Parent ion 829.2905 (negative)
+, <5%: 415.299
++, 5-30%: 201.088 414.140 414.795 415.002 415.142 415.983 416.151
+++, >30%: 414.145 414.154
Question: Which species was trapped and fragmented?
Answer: [2M-H]-
Question: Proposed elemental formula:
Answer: C22H20F3N3O2
Question: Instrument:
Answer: Bruker timsTOF Pro 2
Question: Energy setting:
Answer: 60 eV
Question: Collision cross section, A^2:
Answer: 266.8
